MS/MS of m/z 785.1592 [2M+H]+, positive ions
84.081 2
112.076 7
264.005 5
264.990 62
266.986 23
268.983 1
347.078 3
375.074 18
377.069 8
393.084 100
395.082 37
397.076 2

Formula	C19H18ClFN2O2S
Precursor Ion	C38H37Cl2F2N4O4S2+
Groups	amide, lactam, benzene ring, aryl fluoride, aryl chloride
Smiles	CC1CCNC(=O)C1NC(=O)c1c(F)cccc1Sc1ccc(Cl)cc1
Instrument	Bruker timsTOF Pro 2
Collision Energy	stepped 20/40/60 eV
Ccs	266.4
